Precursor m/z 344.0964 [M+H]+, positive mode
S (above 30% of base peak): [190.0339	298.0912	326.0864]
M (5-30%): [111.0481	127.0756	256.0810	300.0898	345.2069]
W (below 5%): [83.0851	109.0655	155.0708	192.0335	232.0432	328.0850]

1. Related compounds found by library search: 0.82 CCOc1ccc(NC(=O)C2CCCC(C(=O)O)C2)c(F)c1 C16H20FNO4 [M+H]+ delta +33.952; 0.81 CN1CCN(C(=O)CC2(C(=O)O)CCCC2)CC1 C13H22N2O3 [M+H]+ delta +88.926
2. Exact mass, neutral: 343.0890
3. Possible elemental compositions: C15H18FNO5S (+0.4 ppm), C8H16ClF2N9S (-4.3 ppm), C15H19ClFN3OS (-8.8 ppm); 81 CHNOPSFCl formulas within 10 ppm
4. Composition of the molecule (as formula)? C15H18FNO5S
5. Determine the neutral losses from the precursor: H2O (water) to 326.0864, CH2O2 (formic acid (or H2O + CO)) to 298.0912
6. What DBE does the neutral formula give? 7
7. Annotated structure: CS(=O)(=O)c1ccc(F)c(NC(=O)CC2(C(=O)O)CCCC2)c1
8. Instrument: Bruker timsTOF Pro 2
9. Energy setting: 20 eV
10. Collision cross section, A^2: 182.5
